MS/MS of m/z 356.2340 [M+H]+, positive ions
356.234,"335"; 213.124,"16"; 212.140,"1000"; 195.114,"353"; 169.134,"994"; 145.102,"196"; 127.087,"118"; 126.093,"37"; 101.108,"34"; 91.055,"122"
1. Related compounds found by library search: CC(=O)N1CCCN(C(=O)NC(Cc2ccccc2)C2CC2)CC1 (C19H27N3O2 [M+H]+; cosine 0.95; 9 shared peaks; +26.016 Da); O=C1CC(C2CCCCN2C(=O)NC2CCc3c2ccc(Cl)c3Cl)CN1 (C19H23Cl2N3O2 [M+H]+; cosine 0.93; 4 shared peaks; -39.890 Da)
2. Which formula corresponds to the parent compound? C21H29N3O2
3. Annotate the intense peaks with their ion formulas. 212.140 C10H18N3O2+; 195.114 C10H15N2O2+; 169.134 C9H17N2O+; 145.102 C11H13+; 91.055 C7H7+
4. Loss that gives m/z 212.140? C11H12
5. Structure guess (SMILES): C1CC1C(=O)N1CCCN(C(=O)NC(Cc2ccccc2)C2CC2)CC1
6. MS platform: Bruker timsTOF Pro 2
7. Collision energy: 20 eV
8. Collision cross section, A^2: 180.8
